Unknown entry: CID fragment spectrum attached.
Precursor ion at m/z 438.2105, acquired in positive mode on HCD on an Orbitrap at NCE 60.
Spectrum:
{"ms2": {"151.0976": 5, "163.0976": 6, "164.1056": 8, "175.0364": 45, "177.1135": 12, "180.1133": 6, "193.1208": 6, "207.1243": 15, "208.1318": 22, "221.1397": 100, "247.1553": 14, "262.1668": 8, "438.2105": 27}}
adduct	[M+H]+
formula	C21H26F3N5O2
smiles	Cc1nc(N2CCOCC2)cc(N2CCN(Cc3ccc(OC(F)(F)F)cc3)CC2)n1
